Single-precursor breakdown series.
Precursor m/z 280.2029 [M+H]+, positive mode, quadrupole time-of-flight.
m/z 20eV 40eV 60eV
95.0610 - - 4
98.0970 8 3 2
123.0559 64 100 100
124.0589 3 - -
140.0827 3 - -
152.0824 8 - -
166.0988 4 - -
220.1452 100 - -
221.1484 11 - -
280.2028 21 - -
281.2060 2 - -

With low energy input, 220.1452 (C12H18N3O+) is the prominent product ion; with high energy input, 123.0559 (C6H7N2O+) is.
Formula: C15H25N3O2
Name: 1-(4,5-dimethyl-1H-pyrazole-3-carbonyl)-4-propoxyazepane
Smiles: CCCOC1CCCN(C(=O)c2n[nH]c(C)c2C)CC1
